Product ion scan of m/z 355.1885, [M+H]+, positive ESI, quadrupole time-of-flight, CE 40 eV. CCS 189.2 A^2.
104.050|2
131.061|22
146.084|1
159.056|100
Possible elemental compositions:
C13H25F3N6S (-0.4 ppm), C16H35O2PS2 (-1.1 ppm), C18H22N6O2 (+2.3 ppm), C23H24F2O (+4.8 ppm), C22H26O4 (-5.3 ppm); 51 CHNOPSFCl formulas within 10 ppm
Which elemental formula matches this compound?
C18H22N6O2
Functional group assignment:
amide, benzene ring, piperidine, imidazole
Proposed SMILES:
Cc1nc2cc(C(=O)N3CCC(c4nc(N(C)C)no4)CC3)ccc2[nH]1
